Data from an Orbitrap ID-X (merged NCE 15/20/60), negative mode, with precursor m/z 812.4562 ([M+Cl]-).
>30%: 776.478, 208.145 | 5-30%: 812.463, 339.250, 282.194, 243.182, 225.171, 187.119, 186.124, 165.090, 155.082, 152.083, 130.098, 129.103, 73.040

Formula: C36H63N11O8
Name: 2-furoyl-LIGRLO-amide
Smiles: CCC(C)C(NC(=O)C(CC(C)C)NC(=O)c1ccco1)C(=O)NCC(=O)NC(CCCN=C(N)N)C(=O)NC(CC(C)C)C(=O)NC(CCCN)C(N)=O
